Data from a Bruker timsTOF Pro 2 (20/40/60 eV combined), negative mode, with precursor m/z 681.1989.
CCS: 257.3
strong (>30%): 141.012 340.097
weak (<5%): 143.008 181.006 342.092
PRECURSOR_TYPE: [2M-H]-
Which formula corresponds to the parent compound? C16H20ClNO5
Which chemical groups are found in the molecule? carboxylic acid, amide, benzene ring, aryl chloride
Structure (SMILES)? Cc1cc(Cl)ccc1OCC(=O)N(CC(=O)O)C1CCOCC1
